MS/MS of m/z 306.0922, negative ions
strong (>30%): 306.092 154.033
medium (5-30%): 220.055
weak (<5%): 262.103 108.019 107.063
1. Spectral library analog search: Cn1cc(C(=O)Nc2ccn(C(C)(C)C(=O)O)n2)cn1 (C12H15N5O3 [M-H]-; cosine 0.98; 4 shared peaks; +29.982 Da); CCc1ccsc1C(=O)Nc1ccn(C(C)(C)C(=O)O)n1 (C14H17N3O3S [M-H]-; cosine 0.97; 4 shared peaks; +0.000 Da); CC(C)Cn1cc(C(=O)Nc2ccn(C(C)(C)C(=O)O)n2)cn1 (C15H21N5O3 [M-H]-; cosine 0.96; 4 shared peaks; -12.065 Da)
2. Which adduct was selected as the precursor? [M-H]-
3. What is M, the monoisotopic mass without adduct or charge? 307.0991
4. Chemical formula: C14H17N3O3S
5. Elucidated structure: Cc1cc(C(=O)Nc2ccn(C(C)(C)C(=O)O)n2)sc1C
6. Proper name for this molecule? 2-[3-(4,5-dimethylthiophene-2-amido)-1H-pyrazol-1-yl]-2-methylpropanoic acid
7. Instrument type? Bruker timsTOF Pro 2
8. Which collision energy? 20 eV
9. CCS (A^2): 177.1
